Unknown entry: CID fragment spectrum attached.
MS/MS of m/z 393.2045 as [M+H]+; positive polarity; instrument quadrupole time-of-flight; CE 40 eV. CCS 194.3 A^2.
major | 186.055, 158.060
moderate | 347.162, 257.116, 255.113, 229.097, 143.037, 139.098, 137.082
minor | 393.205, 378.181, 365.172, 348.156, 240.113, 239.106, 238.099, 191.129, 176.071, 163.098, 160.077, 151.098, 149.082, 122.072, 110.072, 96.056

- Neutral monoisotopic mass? 392.1961
- Neutral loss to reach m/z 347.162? C2H6O
- What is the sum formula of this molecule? C21H24N6O2
- Total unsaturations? 13
- Notes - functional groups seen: amide, methoxy, tertiary amine, aniline nitrogen, benzene ring, pyridine, pyrrolidine
- Exam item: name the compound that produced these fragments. 2-({[1-(1-methoxyisoquinoline-3-carbonyl)pyrrolidin-3-yl](methyl)amino}methyl)pyrimidin-4-amine
- Connectivity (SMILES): c1ccc2c(OC)nc(C(=O)N3CCC(N(C)Cc4nccc(N)n4)C3)cc2c1
